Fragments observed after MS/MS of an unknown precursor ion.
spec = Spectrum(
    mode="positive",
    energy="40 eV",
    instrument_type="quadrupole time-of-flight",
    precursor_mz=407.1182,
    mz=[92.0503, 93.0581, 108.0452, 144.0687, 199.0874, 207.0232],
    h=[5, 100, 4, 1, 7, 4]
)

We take [M+H]+, so the intact neutral weighs 407.1182 - 1.0073 = 406.1109 Da.
Mass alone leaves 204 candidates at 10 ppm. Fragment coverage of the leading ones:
C21H16ClFN6 +0.1 ppm, 100%
C29H14N2O +0.8 ppm, 100%
C21H18N4O3S +2.4 ppm, 100%
On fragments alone C21H18N4O3S and C29H14N2O are a draw. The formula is C21H18N4O3S (+2.4 ppm, RDBE 15).
Interpreting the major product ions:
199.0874 C12H11N2O+, loss of C9H8N2O2S
108.0452 C6H6NO+, loss of C15H13N3O2S
93.0581 C6H7N+, loss of C15H12N3O3S
92.0503 C6H6N+, loss of C15H13N3O3S
Assign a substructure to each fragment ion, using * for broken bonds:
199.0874 *Nc1ccc(OCc2ccncc2)cc1
108.0452 *OCc1ccncc1
93.0581 *Cc1ccncc1
92.0503 *Cc1ccncc1
We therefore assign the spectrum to O=S(=O)(Nc1ccc(OCc2ccncc2)cc1)c1cnn(-c2ccccc2)c1, a compound of formula C21H18N4O3S.
